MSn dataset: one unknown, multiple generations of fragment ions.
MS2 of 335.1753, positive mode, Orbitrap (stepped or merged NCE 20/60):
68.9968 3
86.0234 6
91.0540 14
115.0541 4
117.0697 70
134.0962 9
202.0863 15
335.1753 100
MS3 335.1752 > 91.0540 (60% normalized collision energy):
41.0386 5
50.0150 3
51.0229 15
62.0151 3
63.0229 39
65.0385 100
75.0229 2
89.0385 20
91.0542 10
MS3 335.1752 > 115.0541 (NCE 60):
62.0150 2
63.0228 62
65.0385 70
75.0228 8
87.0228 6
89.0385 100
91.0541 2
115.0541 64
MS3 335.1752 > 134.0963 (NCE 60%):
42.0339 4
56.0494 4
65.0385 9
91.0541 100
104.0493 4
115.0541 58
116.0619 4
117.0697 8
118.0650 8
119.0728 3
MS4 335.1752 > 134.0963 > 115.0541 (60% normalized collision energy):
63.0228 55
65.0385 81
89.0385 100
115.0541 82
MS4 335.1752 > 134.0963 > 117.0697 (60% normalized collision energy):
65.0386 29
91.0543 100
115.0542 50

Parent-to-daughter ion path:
C21H23N2O2+ -(C14H16N2O2)-> C7H7+
C21H23N2O2+ -(C12H16N2O2)-> C9H7+
C21H23N2O2+ -(C12H11NO2)-> C9H12N+ -(H5N)-> C9H7+
C21H23N2O2+ -(C12H11NO2)-> C9H12N+ -(H3N)-> C9H9+
Ion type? [M+H]+
Chemical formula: C21H22N2O2
Proposed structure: c1ccc(CC2COC(CC3=NC(Cc4ccccc4)CO3)=N2)cc1
